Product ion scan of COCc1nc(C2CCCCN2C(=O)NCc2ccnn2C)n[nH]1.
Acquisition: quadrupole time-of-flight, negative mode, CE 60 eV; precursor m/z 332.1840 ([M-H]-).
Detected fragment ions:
DOMINANT at m/z 164.1061, 195.1257.
INTERMEDIATE at m/z 112.0508, 163.0988, 165.1135, 193.1087.
MINOR at m/z 82.0411, 108.0564, 135.0927.
